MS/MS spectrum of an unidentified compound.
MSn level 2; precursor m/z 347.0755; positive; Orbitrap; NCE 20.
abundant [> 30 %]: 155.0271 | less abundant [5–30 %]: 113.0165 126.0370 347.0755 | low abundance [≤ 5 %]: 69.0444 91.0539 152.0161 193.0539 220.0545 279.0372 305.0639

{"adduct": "[M+H]+", "formula": "C14H14N6OS2", "smiles": "CC(=O)Nc1nc(CSc2nnc(-c3ccncc3)n2C)cs1", "name": "N-[4-({[4-methyl-5-(pyridin-4-yl)-4H-1,2,4-triazol-3-yl]sulfanyl}methyl)-1,3-thiazol-2-yl]acetamide"}
